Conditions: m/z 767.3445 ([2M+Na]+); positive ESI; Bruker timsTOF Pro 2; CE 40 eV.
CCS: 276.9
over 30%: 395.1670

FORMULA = C17H23F3N4O2
PRECURSOR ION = C34H46F6N8NaO4+
